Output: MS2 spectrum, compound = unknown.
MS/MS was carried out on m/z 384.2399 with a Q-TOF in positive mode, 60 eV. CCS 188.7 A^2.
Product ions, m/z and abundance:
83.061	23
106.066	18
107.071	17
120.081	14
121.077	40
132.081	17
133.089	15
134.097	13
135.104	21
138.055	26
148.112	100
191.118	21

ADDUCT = [M+H]+
PRECURSOR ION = C21H30N5O2+
FORMULA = C21H29N5O2
SMILES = CCN1C(=O)CC(C(=O)NCC(C)(C)c2ccc(C)cn2)C1c1nccn1C
